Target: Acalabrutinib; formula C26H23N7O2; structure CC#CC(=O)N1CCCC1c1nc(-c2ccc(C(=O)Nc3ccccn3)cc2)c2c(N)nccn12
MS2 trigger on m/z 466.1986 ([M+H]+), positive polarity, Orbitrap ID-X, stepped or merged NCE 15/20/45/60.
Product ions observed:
# Mass,I(rel),label
67.0175,21,C4H3O+
70.0648,100,C4H8N+
96.0440,8,C5H6NO+
136.0753,23,C8H10NO+
182.0710,6,
209.0820,3,C12H9N4+
223.0977,3,C13H11N4+
246.0898,7,
249.1130,3,C15H13N4+
259.0974,4,C16H11N4+
260.1052,6,
261.1132,24,C16H13N4+
277.1322,42,
287.1287,7,
309.1217,4,
466.1984,55,C26H24N7O2+
